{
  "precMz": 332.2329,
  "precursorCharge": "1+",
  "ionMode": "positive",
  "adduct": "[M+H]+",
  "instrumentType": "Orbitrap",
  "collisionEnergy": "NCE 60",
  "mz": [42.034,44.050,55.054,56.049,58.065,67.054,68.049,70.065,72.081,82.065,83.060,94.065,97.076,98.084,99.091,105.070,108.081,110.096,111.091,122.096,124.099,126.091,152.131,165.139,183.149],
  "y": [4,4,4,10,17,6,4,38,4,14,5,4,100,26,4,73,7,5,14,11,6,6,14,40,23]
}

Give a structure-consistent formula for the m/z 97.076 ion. C5H9N2+. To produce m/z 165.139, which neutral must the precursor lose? C9H13NO2. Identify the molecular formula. C19H29N3O2. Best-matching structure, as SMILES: Cc1ccc(CNC(=O)CN2CCN(CC(O)C3CC3)CC2)cc1.
